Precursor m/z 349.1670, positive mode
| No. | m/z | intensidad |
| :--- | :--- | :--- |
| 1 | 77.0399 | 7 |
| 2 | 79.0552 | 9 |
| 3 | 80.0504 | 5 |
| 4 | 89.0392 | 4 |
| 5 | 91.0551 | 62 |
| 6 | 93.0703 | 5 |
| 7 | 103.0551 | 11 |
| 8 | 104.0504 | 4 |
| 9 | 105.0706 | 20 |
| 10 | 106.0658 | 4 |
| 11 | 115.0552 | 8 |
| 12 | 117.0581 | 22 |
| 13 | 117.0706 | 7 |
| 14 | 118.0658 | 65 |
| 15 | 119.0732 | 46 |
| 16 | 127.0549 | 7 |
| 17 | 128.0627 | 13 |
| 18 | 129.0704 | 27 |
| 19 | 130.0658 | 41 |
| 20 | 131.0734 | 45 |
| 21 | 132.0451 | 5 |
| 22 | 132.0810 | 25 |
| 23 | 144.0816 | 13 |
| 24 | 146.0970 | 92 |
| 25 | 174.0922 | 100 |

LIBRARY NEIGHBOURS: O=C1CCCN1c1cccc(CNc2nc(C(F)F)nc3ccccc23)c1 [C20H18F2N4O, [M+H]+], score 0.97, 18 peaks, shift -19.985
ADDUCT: [M+H]+
NEUTRAL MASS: 348.1586
CANDIDATE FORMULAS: C13H25F4N2O2P (+2.1 ppm), C16H28O6S (-2.7 ppm), C20H20N4O2 (+3.2 ppm), C12H24N6O4S (+5.0 ppm); 59 CHNOPSFCl formulas within 10 ppm
FORMULA: C20H20N4O2
FRAGMENTS: 174.0922 C11H12NO+, 146.0970 C10H12N+, 118.0658 C8H8N+
RDBE: 13
SMILES: C#CCNC(=O)c1ccc(NCc2cccc(N3CCCC3=O)c2)nc1
INSTRUMENT: Bruker timsTOF Pro 2
COLLISION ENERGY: 60 eV
CCS: 187.1
